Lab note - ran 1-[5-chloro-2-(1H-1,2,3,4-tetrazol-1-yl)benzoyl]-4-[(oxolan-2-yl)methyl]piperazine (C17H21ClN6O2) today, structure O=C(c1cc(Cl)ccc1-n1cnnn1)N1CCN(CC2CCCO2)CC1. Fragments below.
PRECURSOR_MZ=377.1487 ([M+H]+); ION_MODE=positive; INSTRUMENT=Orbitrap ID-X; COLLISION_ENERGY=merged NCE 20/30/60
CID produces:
43.0179 95
67.0541 78
85.0647 122
123.9948 444
128.1069 223
151.0057 70
154.1226 113
171.1493 255
179.0007 538
180.0211 64
197.0112 70
205.0164 73
222.0430 999
248.0585 216
349.1421 77
377.1484 68
